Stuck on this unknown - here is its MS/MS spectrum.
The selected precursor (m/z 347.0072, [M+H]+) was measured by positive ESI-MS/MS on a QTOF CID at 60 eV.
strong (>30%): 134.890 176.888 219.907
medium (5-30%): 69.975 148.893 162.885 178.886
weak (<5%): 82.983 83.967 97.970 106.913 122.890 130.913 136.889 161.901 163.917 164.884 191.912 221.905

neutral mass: 345.9987
precursor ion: C12H16BrN2O3S+
fragments: 219.907 C5H3BrNO2S+, 176.888 C3BrNOS+, 162.885 C3BrOS+, 161.901 C3HBrNS+, 148.893 C2BrNS+
formula: C12H15BrN2O3S
rdbe: 6
groups: amide; methoxy; piperidine; aryl bromide
smiles: COc1nsc(C(=O)N2CCCC3COCC32)c1Br
